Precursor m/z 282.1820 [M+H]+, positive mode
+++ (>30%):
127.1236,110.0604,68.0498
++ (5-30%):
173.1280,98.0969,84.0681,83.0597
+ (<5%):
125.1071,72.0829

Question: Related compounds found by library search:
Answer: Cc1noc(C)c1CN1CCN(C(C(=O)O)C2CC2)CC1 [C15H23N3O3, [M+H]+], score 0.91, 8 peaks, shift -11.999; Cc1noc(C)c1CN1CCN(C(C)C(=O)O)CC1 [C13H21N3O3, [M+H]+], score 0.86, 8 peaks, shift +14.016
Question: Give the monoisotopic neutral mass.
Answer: 281.1739
Question: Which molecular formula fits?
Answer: C14H23N3O3
Question: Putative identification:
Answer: 2-{4-[(3,5-dimethyl-1,2-oxazol-4-yl)methyl]piperazin-1-yl}butanoic acid
Question: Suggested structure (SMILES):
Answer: CCC(C(=O)O)N1CCN(Cc2c(C)noc2C)CC1
Question: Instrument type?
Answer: Bruker timsTOF Pro 2
Question: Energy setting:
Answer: 40 eV
Question: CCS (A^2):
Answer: 166.4
